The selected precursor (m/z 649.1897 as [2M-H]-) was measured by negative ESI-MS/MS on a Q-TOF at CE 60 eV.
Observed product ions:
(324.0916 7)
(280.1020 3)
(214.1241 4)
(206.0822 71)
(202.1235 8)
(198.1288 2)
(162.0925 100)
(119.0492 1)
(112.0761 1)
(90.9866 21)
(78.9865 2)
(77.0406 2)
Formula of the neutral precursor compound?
C15H19NO5S
MS2 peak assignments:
206.0822 C11H12NO3-; 162.0925 C10H12NO-; 90.9866 C2H3O2S-
Which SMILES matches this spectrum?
CCCN(C(=O)c1cccc(C(=O)O)c1)C1CCS(=O)(=O)C1
